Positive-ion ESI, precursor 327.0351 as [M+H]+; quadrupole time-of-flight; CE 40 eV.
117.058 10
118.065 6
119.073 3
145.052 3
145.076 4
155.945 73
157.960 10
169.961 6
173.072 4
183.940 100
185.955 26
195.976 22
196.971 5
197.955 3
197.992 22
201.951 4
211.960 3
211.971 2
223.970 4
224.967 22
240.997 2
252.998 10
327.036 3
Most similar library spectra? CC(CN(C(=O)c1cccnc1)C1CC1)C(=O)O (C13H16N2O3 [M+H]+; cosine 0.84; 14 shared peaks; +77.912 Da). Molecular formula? C13H15BrN2O3. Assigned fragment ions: 252.998 C10H10BrN2O+; 224.967 C8H6BrN2O+; 196.971 C7H6BrN2+; 185.955 C6H5BrNO+; 183.940 C6H3BrNO+; 173.072 C10H9N2O+; 157.960 C5H5BrN+; 155.945 C5H3BrN+. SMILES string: CC(CN(C(=O)c1cncc(Br)c1)C1CC1)C(=O)O.
